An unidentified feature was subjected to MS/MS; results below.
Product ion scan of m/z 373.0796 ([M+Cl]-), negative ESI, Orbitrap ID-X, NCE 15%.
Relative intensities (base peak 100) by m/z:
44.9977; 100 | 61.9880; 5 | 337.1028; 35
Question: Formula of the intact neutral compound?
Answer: C14H13F3N6O
Question: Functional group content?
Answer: amide; pyridine; pyrazole; trifluoromethyl
Question: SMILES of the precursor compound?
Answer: C(F)(F)(F)c1nn(C)c2ncc(C(=O)NCCn3cccn3)cc12
